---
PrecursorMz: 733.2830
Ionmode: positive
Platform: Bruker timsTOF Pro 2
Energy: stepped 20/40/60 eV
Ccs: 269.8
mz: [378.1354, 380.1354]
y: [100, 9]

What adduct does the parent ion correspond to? [2M+Na]+
MolecularFormula: C18H21N5OS
